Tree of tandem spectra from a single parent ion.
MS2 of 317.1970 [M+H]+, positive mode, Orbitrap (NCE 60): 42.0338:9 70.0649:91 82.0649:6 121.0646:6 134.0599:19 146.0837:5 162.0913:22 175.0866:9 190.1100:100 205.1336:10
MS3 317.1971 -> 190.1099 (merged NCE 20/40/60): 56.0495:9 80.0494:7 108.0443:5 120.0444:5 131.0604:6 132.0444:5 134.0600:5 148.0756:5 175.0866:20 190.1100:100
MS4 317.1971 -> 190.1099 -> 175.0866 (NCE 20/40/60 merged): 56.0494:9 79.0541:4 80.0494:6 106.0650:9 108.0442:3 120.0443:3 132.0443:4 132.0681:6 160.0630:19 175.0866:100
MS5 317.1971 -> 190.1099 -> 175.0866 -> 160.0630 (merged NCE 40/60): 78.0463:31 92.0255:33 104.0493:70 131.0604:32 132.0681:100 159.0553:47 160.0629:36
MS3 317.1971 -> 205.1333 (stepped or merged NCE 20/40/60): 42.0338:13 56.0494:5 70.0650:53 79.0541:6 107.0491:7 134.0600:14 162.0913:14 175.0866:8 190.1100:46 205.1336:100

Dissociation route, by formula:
C17H25N4O2+ -(C6H11N2O)-> C11H14N2O+ -(CH3)-> C10H11N2O+ -(CH3)-> C9H8N2O+
C17H25N4O2+ -(C5H8N2O)-> C12H17N2O+
{"formula": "C17H24N4O2", "smiles": "COc1ccccc1N1CCN(Cc2nc(C(C)C)no2)CC1"}
